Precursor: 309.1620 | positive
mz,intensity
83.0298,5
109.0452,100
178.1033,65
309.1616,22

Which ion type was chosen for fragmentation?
[M+H]+
So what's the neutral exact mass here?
308.1536
Which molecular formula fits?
C16H21FN2O3
Lost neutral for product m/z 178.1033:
C5H9NO3
Structure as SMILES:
CN(CCC(=O)O)C(=O)C1CCCN1Cc1ccc(F)cc1
Instrument:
Bruker timsTOF Pro 2
Energy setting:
stepped 20/40/60 eV
